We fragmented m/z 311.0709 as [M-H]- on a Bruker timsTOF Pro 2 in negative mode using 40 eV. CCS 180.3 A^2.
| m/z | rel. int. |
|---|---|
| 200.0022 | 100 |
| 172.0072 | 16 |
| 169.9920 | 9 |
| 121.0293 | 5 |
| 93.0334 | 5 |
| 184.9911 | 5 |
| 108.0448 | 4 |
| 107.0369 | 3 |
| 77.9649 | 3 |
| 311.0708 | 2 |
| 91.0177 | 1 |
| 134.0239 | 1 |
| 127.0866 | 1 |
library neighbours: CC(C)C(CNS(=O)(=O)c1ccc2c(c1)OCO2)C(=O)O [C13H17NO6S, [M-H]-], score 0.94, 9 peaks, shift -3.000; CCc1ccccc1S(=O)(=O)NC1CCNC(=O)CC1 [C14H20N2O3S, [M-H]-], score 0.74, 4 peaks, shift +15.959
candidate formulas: C13H16N2O5S (+0.6 ppm), C16H12F4O2 (+2.7 ppm), C14H18ClN2O2P (-4.1 ppm), C17H8N6O (+7.1 ppm); 72 CHNOPSFCl formulas within 10 ppm
formula: C13H16N2O5S
smiles: CC1NC(=O)CCC1NS(=O)(=O)c1ccc2c(c1)OCO2
name: N-(2-methyl-6-oxopiperidin-3-yl)-1,3-dioxaindane-5-sulfonamide
